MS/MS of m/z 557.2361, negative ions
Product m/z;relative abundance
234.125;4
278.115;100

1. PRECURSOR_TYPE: [2M-H]-
2. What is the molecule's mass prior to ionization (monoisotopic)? 279.1219
3. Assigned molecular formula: C13H17N3O4
4. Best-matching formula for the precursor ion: C26H33N6O8-
5. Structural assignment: CC(C)c1ncncc1C(=O)N1CCOC(C(=O)O)C1
6. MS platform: Bruker timsTOF Pro 2
7. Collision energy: 20/40/60 eV combined
8. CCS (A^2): 225.6
